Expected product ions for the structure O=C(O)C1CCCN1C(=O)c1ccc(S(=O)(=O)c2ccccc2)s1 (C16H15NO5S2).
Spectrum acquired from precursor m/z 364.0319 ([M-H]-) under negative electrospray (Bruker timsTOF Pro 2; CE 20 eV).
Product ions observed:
Mass                  relative abundance    Annotation
178.0329              1.00                  C9H8NOS-
141.0016              0.56                  C6H5O2S-
364.0326              0.16                  C16H14NO5S2-
320.0409              0.07                  C15H14NO3S2-
222.9884              0.07                  C10H7O2S2-
Ion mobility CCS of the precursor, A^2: 180.8
